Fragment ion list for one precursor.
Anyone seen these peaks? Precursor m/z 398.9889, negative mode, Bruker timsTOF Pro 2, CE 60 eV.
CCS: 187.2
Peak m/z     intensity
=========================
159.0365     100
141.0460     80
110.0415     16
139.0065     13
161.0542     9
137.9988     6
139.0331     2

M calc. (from [M-H]-): 398.9889 + 1.0073 = 399.9962 Da
Accurate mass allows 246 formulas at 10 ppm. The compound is C15H11Cl2FN4O2S (-0.5 ppm, 11 rings plus double bonds).
Key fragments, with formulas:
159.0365 C9H4FN2-, loss of C6H6Cl2N2O2S
141.0460 C9H5N2-, loss of C6H5Cl2FN2O2S
139.0065 C6H4ClN2-, loss of C9H6ClFN2O2S
Everything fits Clc1cc(Cl)c(C)nc1NS(=O)(=O)c1cnn(-c2ccccc2F)c1, a C15H11Cl2FN4O2S molecule.
